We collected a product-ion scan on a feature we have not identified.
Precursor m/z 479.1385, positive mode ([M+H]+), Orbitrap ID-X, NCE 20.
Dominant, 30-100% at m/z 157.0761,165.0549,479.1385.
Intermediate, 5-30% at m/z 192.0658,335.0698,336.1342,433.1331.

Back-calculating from [M+H]+, 479.1385 - 1.0073 yields a neutral mass of 478.1312 Da.
Candidates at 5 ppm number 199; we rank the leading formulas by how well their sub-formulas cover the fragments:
C18H21F3N4O8 +0.2 ppm, 100%
C22H16F2N8O3 -0.2 ppm, 100%
C24H22N4O5S +0.3 ppm, 100%
C24H19F5N2O3 -0.8 ppm, 100%
Fragments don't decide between C24H22N4O5S and C18H21F3N4O8 here. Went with C24H22N4O5S (+0.3 ppm, RDBE 16).
Candidate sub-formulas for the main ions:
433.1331 C23H21N4O3S+, loss of formic acid (or H2O + CO) (CH2O2)
336.1342 C19H18N3O3+, loss of C5H5NO2S
335.0698 C15H15N2O5S+, loss of C9H8N2
192.0658 C10H10NO3+, loss of C14H13N3O2S
165.0549 C9H9O3+, loss of C15H14N4O2S
157.0761 C10H9N2+, loss of C14H14N2O5S
Assigned: Taprenepag / C24H22N4O5S / O=C(O)COc1cccc(CN(Cc2ccc(-n3cccn3)cc2)S(=O)(=O)c2cccnc2)c1
Class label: Pyrazoles
